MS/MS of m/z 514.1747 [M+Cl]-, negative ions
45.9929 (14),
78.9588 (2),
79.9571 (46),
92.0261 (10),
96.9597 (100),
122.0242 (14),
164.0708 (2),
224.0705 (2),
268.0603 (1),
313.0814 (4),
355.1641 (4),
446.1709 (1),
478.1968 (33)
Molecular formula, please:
C26H29N3O6
Which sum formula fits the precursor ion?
C26H29ClN3O6-
Assigned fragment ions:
478.1968 C26H28N3O6-; 122.0242 C6H4NO2-; 45.9929 NO2-
Based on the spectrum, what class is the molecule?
Hydropyridines
Tentative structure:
COC(=O)C1=C(C)NC(C)=C(C(=O)OCCN(C)Cc2ccccc2)C1c1cccc([N+](=O)[O-])c1
Name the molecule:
Nicardipine
Which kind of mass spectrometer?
Orbitrap ID-X, MSn scans merged into one pseudo-MS2
Which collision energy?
merged NCE 15/20/40/60
